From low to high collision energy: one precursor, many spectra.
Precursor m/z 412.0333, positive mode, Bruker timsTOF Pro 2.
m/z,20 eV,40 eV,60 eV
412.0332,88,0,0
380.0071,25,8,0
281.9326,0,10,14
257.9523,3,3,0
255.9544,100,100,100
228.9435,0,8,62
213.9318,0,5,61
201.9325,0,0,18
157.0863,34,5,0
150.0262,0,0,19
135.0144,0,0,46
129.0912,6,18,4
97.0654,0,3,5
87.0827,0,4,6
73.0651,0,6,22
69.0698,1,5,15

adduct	[M+H]+
fragments	380.0071 C15H15BrN3O2S+, 281.9326 C9H5BrN3OS+, 255.9544 C8H7BrN3S+, 157.0863 C8H13O3+, 129.0912 C7H13O2+, 73.0651 C4H9O+, 69.0698 C5H9+
formula	C16H18BrN3O3S
smiles	COC(=O)CC(C)(C)CC(=O)Nc1nc(-c2ccc(Br)cn2)cs1
name	methyl 4-{[4-(5-bromopyridin-2-yl)-1,3-thiazol-2-yl]carbamoyl}-3,3-dimethylbutanoate
